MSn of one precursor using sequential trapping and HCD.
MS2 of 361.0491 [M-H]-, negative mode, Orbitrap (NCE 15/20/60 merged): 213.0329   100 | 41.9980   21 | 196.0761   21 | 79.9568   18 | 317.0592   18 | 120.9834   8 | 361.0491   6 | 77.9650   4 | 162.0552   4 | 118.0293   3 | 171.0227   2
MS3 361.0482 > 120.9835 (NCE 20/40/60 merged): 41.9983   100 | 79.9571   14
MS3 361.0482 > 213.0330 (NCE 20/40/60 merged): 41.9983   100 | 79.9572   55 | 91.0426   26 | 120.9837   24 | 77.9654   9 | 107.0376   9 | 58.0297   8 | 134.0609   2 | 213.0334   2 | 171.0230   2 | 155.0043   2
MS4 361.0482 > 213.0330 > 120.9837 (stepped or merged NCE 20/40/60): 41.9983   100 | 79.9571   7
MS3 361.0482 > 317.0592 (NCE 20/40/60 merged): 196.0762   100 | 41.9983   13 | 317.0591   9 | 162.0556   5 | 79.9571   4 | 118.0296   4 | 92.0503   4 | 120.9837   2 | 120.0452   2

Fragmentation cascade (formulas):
C16H13N2O6S- -(C14H10NO3)-> C2H3NO3S-
C16H13N2O6S- -(C8H4O3)-> C8H9N2O3S- -(C6H6N)-> C2H3NO3S-
C16H13N2O6S- -(CO2)-> C15H13N2O4S-
Give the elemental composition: C16H14N2O6S
2D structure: c1cc(S(=O)(=O)NC(C)=O)ccc1NC(=O)c1ccccc1C(=O)O
Name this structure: Phthalylsulfacetamide
